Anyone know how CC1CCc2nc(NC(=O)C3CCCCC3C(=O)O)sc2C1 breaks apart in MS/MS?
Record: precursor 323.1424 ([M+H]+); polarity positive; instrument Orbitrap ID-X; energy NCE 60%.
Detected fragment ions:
strong, 30-100%: m/z 81.0698; 169.0794; 195.0587
medium, 5-30%: m/z 109.0647; 127.0324
weak, 0-5%: m/z 79.0541; 93.0698; 113.0167; 305.1320
